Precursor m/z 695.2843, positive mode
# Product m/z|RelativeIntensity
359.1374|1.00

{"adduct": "[2M+Na]+", "formula": "C20H20N2O3", "precursor_ion": "C40H40N4NaO6+", "instrument": "Bruker timsTOF Pro 2", "collision_energy": "40 eV", "ccs": "258.2"}
